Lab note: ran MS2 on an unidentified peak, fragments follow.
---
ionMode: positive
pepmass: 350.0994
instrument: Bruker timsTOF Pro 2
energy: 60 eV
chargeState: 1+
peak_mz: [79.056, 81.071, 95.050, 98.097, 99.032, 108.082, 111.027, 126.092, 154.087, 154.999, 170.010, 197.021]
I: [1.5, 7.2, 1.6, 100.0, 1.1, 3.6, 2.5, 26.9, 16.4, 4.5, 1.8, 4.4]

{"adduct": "[M+H]+", "formula": "C16H19N3O2S2", "smiles": "Cc1ccc(-c2csc(NC(=O)CN3CCCCCC3=O)n2)s1"}
